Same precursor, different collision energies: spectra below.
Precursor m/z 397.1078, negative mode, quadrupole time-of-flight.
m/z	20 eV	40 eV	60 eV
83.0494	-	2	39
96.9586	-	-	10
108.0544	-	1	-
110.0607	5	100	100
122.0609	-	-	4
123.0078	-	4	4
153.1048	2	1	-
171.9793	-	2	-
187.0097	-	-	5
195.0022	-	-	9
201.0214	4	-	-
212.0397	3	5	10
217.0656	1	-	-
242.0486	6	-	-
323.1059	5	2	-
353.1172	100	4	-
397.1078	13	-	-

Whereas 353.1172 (C16H21N2O5S-) is the most intense fragment under gentle conditions, 110.0607 (C6H8NO-) prevails under harsh ones.
1. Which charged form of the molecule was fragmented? [M-H]-
2. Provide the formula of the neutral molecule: C17H22N2O7S
3. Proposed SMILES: COc1ccc(OC)c(S(=O)(=O)N2CCN(C(=O)C3(C(=O)O)CC3)CC2)c1
